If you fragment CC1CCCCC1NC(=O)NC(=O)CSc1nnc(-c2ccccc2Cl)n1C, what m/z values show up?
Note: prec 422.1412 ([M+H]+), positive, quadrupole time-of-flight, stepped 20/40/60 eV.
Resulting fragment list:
DOMINANT (> 30 %) at m/z 309.0215.
INTERMEDIATE (5–30 %) at m/z 266.0153, 165.0218, 138.0109, 138.9948, 101.0350, 190.0436, 137.0155, 224.0046, 225.0120, 193.0167, 226.0123, 283.0418, 197.1291, 152.0266.
